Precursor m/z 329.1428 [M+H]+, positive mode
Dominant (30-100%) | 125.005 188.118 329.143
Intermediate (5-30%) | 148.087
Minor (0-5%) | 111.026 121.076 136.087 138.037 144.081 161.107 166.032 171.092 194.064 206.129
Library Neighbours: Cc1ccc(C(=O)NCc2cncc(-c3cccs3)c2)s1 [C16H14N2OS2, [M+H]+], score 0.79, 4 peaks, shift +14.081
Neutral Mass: 328.1358
Candidate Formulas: C17H20N4OS (-0.8 ppm), C11H19F3N4O4 (-1.0 ppm), C9H22ClFN8S (-1.7 ppm), C13H23ClF2N2O3 (-3.1 ppm), C19H21ClN2O (+3.9 ppm); 22 CHNOPSFCl formulas within 5 ppm
Formula: C17H20N4OS
Fragments: 188.118 C11H14N3+; 148.087 C8H10N3+; 136.087 C7H10N3+; 125.005 C6H5OS+; 121.076 C7H9N2+
Smiles: Cc1ccc(C(=O)NC2CCN(c3ncnc4c3CCC4)C2)s1
Name: N-(1-{5H,6H,7H-CYCLOPENTA[D]PYRIMIDIN-4-YL}PYRROLIDIN-3-YL)-5-METHYLTHIOPHENE-2-CARBOXAMIDE
Instrument: Orbitrap ID-X
Collision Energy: NCE 20/45/60 merged
